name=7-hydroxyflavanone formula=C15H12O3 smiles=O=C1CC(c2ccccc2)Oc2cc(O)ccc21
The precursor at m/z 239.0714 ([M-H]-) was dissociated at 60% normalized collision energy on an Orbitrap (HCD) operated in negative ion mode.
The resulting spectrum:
# above 30% of base peak
91.0183 [C6H3O-] / 197.0599 [C13H9O2-]
# 5-30%
41.0028 [C2HO-] / 135.0081 [C7H3O3-] / 169.0652 [C12H9O-]
# below 5%
49.0079 / 65.0027 / 92.0262 [C6H4O-] / 109.0289 [C6H5O2-] / 141.0703 / 148.0159 [C8H4O3-]
